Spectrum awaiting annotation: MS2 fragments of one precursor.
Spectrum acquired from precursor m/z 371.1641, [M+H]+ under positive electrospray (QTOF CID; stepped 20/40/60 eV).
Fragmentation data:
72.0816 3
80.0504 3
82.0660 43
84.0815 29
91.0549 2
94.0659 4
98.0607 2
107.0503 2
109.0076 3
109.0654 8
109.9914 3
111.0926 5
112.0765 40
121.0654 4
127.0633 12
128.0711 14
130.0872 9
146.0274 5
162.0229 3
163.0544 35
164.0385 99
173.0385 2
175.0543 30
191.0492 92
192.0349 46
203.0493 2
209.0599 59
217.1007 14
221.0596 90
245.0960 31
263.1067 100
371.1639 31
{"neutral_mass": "370.1562", "precursor_ion": "C17H27N2O5S+", "fragments": "263.1067 C10H19N2O4S+, 245.0960 C10H17N2O3S+, 217.1007 C9H17N2O2S+, 192.0349 C6H10NO4S+, 164.0385 C5H10NO3S+, 112.0765 C6H10NO+, 84.0815 C5H10N+, 82.0660 C5H8N+", "diagnostic_ions": "84.0815 = tetrahydropyridinium (piperidine type)", "formula": "C17H26N2O5S", "rdbe": "6", "groups": "carboxylic acid; sulfonamide; benzene ring; piperidine", "smiles": "CCC(CNS(=O)(=O)N1CCC(C(=O)O)CC1)Oc1cccc(C)c1"}
